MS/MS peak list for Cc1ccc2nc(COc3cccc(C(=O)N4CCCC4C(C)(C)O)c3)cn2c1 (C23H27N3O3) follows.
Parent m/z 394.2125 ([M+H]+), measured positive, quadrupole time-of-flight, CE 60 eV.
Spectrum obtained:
92.0503 = 0.059 / 119.0613 = 0.255 / 145.0771 = 1.000 / 209.1080 = 0.112 / 220.1003 = 0.036 / 237.1034 = 0.069 / 248.0951 = 0.076 / 265.0979 = 0.031
